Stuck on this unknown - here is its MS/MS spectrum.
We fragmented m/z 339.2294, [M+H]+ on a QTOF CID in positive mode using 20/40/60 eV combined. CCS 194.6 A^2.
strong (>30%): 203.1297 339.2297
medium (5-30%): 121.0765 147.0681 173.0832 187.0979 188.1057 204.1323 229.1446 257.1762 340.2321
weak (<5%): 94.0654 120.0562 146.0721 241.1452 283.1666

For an [M+H]+ ion, the uncharged species has mass 339.2294 - 1.0073 = 338.2221 Da.
Formula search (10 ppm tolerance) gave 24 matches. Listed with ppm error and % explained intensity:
C19H26N6 +0.7 ppm, 77%
C16H27FN6O -2.7 ppm, 56%
C18H30N2O4 +4.6 ppm, 73%
Going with C19H26N6 here - most fragments fit it, +0.7 ppm off, RDBE 10.
Main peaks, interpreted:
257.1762 C15H21N4+, loss of C4H6N2
229.1446 C13H17N4+, loss of C6H10N2
203.1297 C11H15N4+, loss of C8H12N2
173.0832 C9H9N4+, loss of C10H18N2
147.0681 C7H7N4+, loss of C12H20N2
Cleavage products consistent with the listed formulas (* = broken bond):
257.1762 *C1CCN(c2nccn3nc(C(C)(C)C)cc23)CC1
Assigned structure C1CN(c2nccn3nc(C(C)(C)C)cc23)CCC1c1c[nH]nc1C; molecular formula C19H26N6.
